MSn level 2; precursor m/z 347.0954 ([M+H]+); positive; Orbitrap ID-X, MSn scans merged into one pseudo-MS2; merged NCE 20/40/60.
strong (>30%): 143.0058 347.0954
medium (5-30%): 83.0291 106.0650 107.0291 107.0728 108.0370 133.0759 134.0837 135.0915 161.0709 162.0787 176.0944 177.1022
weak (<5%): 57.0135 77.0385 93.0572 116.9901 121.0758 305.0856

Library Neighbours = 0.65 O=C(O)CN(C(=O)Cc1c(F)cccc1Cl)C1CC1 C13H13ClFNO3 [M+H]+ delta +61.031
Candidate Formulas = C11H24ClN2O4PS (-0.5 ppm), C18H16ClFN2O2 (-0.9 ppm), C14H14F4N4S (+1.7 ppm); 51 CHNOPSFCl formulas within 5 ppm
Formula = C18H16ClFN2O2
Smiles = CN1C(=O)CCc2cc(NC(=O)Cc3c(F)cccc3Cl)ccc21
Name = 2-(2-CHLORO-6-FLUOROPHENYL)-N-(1-METHYL-2-OXO-1,2,3,4-TETRAHYDROQUINOLIN-6-YL)ACETAMIDE
